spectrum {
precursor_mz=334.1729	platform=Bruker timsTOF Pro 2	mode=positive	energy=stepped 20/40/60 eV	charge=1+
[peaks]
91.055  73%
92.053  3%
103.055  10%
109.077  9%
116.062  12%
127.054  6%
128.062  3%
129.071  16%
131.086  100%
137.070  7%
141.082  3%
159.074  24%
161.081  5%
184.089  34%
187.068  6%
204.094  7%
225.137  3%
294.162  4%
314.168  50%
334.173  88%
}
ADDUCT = [M+H]+
FORMULA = C18H21F2N3O
SMILES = Cc1nn(C(F)F)c(C)c1CC(=O)NC1CCc2ccccc2C1
NAME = 2-[1-(difluoromethyl)-3,5-dimethyl-1H-pyrazol-4-yl]-N-(1,2,3,4-tetrahydronaphthalen-2-yl)acetamide
